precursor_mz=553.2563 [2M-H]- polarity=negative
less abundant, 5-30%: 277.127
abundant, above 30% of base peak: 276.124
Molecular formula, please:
C15H19NO4
PRECURSOR_FORMULA:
C30H37N2O8-
Annotate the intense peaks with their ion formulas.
276.124 C15H18NO4-
Instrument:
Bruker timsTOF Pro 2
Which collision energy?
20 eV
Collision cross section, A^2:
231.6
